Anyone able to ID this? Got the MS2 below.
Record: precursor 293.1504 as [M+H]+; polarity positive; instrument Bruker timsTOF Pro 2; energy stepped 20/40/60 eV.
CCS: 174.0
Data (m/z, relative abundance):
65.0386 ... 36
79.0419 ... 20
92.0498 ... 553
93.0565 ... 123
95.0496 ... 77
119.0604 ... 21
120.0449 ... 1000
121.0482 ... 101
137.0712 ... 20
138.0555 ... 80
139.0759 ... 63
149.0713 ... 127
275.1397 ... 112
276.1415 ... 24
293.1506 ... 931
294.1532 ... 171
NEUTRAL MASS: 292.1423
PRECURSOR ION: C15H21N2O4+
FRAGMENTS: 275.1397 C15H19N2O3+, 149.0713 C8H9N2O+, 139.0759 C8H11O2+, 138.0555 C7H8NO2+, 120.0449 C7H6NO+, 95.0496 C6H7O+, 92.0498 C6H6N+, 65.0386 C5H5+
NEUTRAL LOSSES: H2O (water) to 275.1397
FORMULA: C15H20N2O4
RDBE: 7
GROUPS: carboxylic acid; amide; pyridine
SMILES: Cc1ccncc1C(=O)NCC(C(=O)O)C1CCOCC1
